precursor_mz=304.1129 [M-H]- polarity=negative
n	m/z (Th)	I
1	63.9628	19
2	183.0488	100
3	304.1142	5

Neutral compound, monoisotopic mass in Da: 305.1198
Which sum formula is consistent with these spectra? C15H19N3O2S
Which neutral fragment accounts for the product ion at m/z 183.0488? C6H7N3
What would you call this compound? 3-cyclopropyl-5-{[(3,4-dimethylphenyl)methanesulfonyl]methyl}-1H-1,2,4-triazole
Top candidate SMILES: Cc1ccc(CS(=O)(=O)Cc2nc(C3CC3)n[nH]2)cc1C
Which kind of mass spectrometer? Bruker timsTOF Pro 2
CE: 20 eV
Collision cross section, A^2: 175.4
